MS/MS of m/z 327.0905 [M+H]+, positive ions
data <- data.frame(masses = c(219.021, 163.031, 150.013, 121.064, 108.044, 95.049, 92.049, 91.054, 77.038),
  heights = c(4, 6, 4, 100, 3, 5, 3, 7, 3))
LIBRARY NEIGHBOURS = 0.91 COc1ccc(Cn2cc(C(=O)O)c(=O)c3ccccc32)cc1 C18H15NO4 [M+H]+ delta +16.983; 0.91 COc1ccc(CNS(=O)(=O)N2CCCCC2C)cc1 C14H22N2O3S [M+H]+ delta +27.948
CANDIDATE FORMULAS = C16H14N4O2S (-1.6 ppm), C15H18O6S (+2.5 ppm), C9H11FN10OS (+3.1 ppm), C11H17F2N2O5P (-3.3 ppm); 37 CHNOPSFCl formulas within 5 ppm
FORMULA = C16H14N4O2S
FRAGMENTS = 121.064 C8H9O+; 95.049 C6H7O+; 91.054 C7H7+
DIAGNOSTIC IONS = 121.064 = methoxybenzyl; 91.054 = benzyl/tropylium; 77.038 = phenyl
SMILES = COc1ccc(Cc2nn3c(-c4ccoc4C)nnc3s2)cc1
INSTRUMENT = Orbitrap ID-X
COLLISION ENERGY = 60% (normalized)
